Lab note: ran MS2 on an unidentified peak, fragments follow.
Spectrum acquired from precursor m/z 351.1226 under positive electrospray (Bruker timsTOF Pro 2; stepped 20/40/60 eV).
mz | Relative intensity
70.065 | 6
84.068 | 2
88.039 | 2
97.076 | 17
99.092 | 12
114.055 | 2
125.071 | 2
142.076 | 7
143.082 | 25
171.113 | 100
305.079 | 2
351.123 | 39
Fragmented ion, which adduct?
[M+H]+
Parent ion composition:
C16H20ClN4O3+
Annotate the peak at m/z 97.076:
C5H9N2+
What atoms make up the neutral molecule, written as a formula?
C16H19ClN4O3
Rings/DBs:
9
Candidate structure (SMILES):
c1(CN2CCN(C(=O)OCC)CC2)nc2ccc(Cl)cc2c(=O)[nH]1
